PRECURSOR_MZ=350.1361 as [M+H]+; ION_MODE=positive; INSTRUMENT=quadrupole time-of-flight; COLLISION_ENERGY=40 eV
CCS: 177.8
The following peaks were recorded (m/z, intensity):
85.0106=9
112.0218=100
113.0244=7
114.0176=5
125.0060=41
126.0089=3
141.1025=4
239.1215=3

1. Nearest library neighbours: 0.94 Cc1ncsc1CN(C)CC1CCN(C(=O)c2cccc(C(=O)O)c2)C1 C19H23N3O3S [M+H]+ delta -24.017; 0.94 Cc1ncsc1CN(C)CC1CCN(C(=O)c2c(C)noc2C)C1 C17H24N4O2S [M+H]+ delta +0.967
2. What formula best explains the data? C17H23N3OS2
3. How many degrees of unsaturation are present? 8
4. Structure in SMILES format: c1(C)ccsc1C(=O)N1CCC(CN(C)Cc2scnc2C)C1
